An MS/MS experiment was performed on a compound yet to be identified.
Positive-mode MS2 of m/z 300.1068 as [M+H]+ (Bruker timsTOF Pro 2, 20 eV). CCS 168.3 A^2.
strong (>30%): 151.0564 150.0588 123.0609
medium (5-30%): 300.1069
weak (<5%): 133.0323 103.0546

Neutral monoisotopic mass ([M+H]+): 300.1068 - 1.0073 = 299.0995 Da
Formula: C14H18FNO3S, +1.3 ppm, RDBE 6 (one of 34 candidates at 10 ppm).
Can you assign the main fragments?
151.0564 C9H8FO+, loss of C5H11NO2S
150.0588 C5H12NO2S+, loss of C9H7FO
133.0323 C5H9O2S+, loss of C9H10FNO
123.0609 C8H8F+, loss of C6H11NO3S
Fragmentation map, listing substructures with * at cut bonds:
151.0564 *C(=O)CCc1cccc(F)c1
150.0588 *NC1CCCS(=O)(=O)C1
133.0323 *C1CCCS(=O)(=O)C1
123.0609 *CCc1cccc(F)c1
Compound: N-(1,1-dioxo-1lambda6-thian-3-yl)-3-(3-fluorophenyl)propanamide. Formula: C14H18FNO3S. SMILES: O=C(CCc1cccc(F)c1)NC1CCCS(=O)(=O)C1.
